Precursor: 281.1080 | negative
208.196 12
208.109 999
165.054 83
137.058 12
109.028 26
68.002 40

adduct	[M-H]-
candidate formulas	C12H18N4O2S (+0.8 ppm), C20H14N2 (-1.5 ppm), C9H16F2N4O4 (+4.7 ppm), C10H23N2O3PS (-5.0 ppm), C14H19ClN2O2 (+6.3 ppm); 26 CHNOPSFCl formulas within 10 ppm
formula	C12H18N4O2S
groups	amide; lactam
smiles	Cc1nsc(NC(=O)C(C(C)C)N2CCCC2=O)n1
instrument	Bruker timsTOF Pro 2
collision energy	40 eV
ccs	168.4
